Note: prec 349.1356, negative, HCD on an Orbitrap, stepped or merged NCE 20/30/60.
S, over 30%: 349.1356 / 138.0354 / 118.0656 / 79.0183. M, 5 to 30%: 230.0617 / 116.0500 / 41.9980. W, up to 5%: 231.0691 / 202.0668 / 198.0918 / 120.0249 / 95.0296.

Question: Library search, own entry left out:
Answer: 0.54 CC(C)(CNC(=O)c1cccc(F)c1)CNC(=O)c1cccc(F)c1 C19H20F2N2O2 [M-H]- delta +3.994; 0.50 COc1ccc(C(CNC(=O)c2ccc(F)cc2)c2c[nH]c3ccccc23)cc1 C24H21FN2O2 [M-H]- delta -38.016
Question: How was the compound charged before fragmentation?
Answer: [M-H]-
Question: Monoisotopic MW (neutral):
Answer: 350.1431
Question: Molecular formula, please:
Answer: C21H19FN2O2
Question: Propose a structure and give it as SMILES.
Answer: c12ccccc1N(C(CNC(=O)c1cccc(F)c1)c1ccco1)CC2
